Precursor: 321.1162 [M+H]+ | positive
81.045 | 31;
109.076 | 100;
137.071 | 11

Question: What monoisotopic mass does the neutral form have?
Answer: 320.1085
Question: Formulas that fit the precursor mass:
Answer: C15H14F2N4O2 (+1.4 ppm), C15H22F2OS2 (+2.8 ppm), C12H20F4O3S (+6.2 ppm), C14H24O4S2 (-8.4 ppm); 63 CHNOPSFCl formulas within 10 ppm
Question: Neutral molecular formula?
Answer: C15H14F2N4O2
Question: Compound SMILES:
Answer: CCn1ccc(CC(=O)N2CC(=O)Nc3cc(F)c(F)cc32)n1
Question: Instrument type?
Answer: Bruker timsTOF Pro 2
Question: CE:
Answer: 40 eV
Question: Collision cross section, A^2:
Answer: 174.5
